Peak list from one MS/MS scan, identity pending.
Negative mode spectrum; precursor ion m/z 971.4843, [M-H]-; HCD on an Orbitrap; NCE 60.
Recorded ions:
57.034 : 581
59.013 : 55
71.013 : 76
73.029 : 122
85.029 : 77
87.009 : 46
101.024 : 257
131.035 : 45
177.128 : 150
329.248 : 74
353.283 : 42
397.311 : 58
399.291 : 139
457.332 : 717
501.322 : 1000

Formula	C48H76O20
Class	Lipids and lipid-like molecules > Steroids and steroid derivatives
Np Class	Terpenoids / Triterpenoids / Lupane triterpenoids
Groups	carboxylic acid; ester; alcohol; glycoside; steroid-type tetracycle
Smiles	C=C(C)C1CCC2(C(=O)OC3OC(COC4OC(CO)C(OC5OC(C)C(O)C(O)C5O)C(O)C4O)C(O)C(O)C3O)CCC3(C)C(CC(O)C4C5(C)C(CC(=O)O)OC(C)(C)C5CCC43C)C12
Name	Isochiisanoside
Main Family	Araliaceae
